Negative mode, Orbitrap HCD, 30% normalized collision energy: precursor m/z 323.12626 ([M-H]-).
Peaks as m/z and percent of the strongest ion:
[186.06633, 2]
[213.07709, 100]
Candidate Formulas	C16H16N6O2 (+0.2 ppm), C16H24N2OS2 (+1.6 ppm), C15H26ClFO2S (+2.9 ppm), C13H17FN6O3 (-3.3 ppm); 28 CHNOPSFCl formulas within 5 ppm
Formula	C16H16N6O2
Groups	benzene ring, imidazole
Smiles	Cc1noc(CCN2CC(O)=C(c3nc4ccccc4[nH]3)C2=N)n1
